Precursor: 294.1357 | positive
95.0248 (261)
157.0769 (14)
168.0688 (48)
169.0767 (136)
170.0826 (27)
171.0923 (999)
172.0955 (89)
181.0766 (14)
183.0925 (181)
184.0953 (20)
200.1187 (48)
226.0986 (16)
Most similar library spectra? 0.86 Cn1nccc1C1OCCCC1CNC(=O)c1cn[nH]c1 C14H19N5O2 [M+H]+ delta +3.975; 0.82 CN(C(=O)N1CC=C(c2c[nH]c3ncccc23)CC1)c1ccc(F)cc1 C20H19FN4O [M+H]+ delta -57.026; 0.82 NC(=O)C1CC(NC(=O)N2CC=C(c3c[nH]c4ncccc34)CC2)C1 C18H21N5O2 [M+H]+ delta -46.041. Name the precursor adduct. [M+H]+. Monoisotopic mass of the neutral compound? 293.1277. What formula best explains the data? C16H15N5O. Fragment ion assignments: 200.1187 C12H14N3+; 183.0925 C12H11N2+; 171.0923 C11H11N2+; 169.0767 C11H9N2+; 168.0688 C11H8N2+; 95.0248 C4H3N2O+. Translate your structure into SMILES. O=C(c1cn[nH]c1)N1CCC(c2ccc3cccnc3n2)C1. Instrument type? Bruker timsTOF Pro 2. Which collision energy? 40 eV. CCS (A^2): 166.6.
